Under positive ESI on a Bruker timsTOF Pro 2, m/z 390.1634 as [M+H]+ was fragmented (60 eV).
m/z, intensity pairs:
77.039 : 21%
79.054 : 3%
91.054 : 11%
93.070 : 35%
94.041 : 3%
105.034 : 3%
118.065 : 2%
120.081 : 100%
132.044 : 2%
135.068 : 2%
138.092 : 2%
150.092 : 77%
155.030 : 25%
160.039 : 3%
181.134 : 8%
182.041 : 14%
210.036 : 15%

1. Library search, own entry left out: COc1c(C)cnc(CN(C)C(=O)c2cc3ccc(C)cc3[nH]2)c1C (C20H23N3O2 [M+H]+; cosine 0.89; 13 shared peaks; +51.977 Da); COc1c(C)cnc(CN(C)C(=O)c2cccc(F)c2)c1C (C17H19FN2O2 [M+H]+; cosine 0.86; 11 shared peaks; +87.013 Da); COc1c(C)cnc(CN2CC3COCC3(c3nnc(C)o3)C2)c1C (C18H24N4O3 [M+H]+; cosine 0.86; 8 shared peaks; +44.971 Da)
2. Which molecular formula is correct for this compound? C20H21F2N3O3
3. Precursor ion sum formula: C20H22F2N3O3+
4. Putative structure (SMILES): C(=O)(c1cc2c(OC(F)F)cccc2[nH]1)N(C)Cc1ncc(C)c(OC)c1C
